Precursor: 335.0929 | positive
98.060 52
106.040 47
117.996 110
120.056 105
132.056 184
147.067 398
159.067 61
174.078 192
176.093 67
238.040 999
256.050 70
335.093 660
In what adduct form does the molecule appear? [M+H]+
Composition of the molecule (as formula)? C13H14N6O3S
MS2 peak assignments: 238.040 C8H8N5O2S+; 176.093 C8H10N5+; 174.078 C8H8N5+; 159.067 C8H7N4+; 147.067 C7H7N4+; 117.996 C3H4NO2S+; 98.060 C5H8NO+
Suggested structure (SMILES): Cc1noc(C)c1S(=O)(=O)Nc1nccc(-c2cnn(C)c2)n1
Annotated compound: 3,5-dimethyl-N-[4-(1-methyl-1H-pyrazol-4-yl)pyrimidin-2-yl]-1,2-oxazole-4-sulfonamide
Which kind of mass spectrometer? Bruker timsTOF Pro 2
Collision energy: 20/40/60 eV combined
CCS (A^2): 177.0
